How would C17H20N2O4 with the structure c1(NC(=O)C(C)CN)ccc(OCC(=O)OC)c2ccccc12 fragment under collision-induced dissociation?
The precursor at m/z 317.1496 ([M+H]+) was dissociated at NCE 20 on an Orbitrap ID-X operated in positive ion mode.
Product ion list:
large (> 30 %):
232.0968 [C13H14NO3+]
medium (5–30 %):
158.0601 [C10H8NO+],172.0759 [C11H10NO+]
small (≤ 5 %):
159.0679 [C10H9NO+],200.0707 [C12H10NO2+],270.1128 [C16H16NO3+],317.1498 [C17H21N2O4+]
